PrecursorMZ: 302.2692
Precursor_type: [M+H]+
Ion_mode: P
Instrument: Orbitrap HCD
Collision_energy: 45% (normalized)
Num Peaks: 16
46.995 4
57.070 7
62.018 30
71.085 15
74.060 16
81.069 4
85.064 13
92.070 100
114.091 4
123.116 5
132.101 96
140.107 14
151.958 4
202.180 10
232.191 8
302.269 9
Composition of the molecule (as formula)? C17H35NO3
Molecular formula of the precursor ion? C17H36NO3+
Key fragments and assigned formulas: 232.191 C12H26NO3+, 202.180 C11H24NO2+, 140.107 C8H14NO+, 132.101 C6H14NO2+, 85.064 C5H9O+, 74.060 C3H8NO+, 71.085 C5H11+, 57.070 C4H9+
Which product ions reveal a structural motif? 57.070 = butyl cation
Translate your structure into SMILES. CCC(C)(C)OCC(O)CN1C(C)(C)CC(O)CC1(C)C
